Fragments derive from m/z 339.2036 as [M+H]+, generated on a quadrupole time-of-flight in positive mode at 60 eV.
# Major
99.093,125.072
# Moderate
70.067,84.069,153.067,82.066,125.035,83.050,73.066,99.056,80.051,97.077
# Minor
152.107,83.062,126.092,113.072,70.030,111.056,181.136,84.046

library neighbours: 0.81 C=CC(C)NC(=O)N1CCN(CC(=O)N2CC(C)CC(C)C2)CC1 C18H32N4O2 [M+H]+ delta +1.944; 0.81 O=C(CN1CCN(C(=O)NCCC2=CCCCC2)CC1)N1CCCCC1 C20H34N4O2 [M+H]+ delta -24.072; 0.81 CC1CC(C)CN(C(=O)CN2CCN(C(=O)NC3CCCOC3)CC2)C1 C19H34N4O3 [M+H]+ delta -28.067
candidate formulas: C17H22N8 (-1.2 ppm), C16H26N4O4 (+2.7 ppm), C16H34O3S2 (+4.1 ppm), C13H30N4O4S (-7.3 ppm), C14H25F3N4O2 (+9.9 ppm); 27 CHNOPSFCl formulas within 10 ppm
formula: C16H26N4O4
rdbe: 6
smiles: COC(C)(C)CC(=O)N1CCN(CC(=O)Nc2cc(C)on2)CC1
